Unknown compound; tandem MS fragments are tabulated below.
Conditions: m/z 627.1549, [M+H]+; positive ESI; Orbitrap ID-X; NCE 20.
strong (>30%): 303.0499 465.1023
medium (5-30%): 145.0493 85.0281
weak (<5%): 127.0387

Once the [M+H]+ adduct is accounted for, M = 627.1549 - 1.0073 = 626.1476 Da.
Formula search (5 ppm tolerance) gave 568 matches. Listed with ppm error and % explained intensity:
C21H31FN6O11S2 0.0 ppm, 100%
C25H26N10O6S2 -0.3 ppm, 100%
C33H32Cl2O8 +0.3 ppm, 100%
C30H20F2N8O6 +0.4 ppm, 100%
C27H30O17 -1.1 ppm, 100%
Candidate C27H30O17 preferred (-1.1 ppm, RDBE 13); candidates such as C33H32Cl2O8 achieve the same coverage only with more heteroatom kinds.
Peak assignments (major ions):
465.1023 C21H21O12+, loss of an anhydrohexose (C6H10O5)
303.0499 C15H11O7+, loss of C12H20O10
145.0493 C6H9O4+, loss of C21H22O13
85.0281 C4H5O2+, loss of C23H26O15
Which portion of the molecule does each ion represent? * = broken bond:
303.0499 *Oc1ccc(-c2oc3cc(O)cc(O)c3c(=O)c2O*)cc1O
Compound: Quercetin 3,4'-diglucoside. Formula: C27H30O17. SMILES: O=c1c(OC2OC(CO)C(O)C(O)C2O)c(-c2ccc(OC3OC(CO)C(O)C(O)C3O)c(O)c2)oc2cc(O)cc(O)c12.
Is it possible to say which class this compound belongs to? Flavonoid glycosides
Which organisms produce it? Crocus antalyensis, Allium cepa, Allium victorialis, Allium tuberosum and others
